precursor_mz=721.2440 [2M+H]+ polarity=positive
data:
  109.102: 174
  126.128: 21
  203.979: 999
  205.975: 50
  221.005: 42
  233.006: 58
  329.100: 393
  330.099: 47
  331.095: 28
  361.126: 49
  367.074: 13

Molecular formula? C15H24N2O4S2
Annotate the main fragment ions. 221.005 C6H9N2O3S2+; 203.979 C6H6NO3S2+; 109.102 C8H13+
Structure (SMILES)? CCCC1(COC)CCCN1C(=O)c1sc(S(N)(=O)=O)cc1C
MS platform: Bruker timsTOF Pro 2
Energy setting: 60 eV
CCS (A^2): 250.2
